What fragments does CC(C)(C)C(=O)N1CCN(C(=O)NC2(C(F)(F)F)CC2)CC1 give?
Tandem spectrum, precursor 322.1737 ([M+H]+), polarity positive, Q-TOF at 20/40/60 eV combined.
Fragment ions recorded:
>30%: 87.093 [C4H11N2+] | 5-30%: 171.150 [C9H19N2O+], 197.129 [C10H17N2O2+], 236.101 [C9H13F3N3O+], 238.117 [C9H15F3N3O+], 322.174 [C14H23F3N3O2+] | <5%: 85.066 [C5H9O+], 113.072 [C5H9N2O+]
CCS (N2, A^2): 168.3
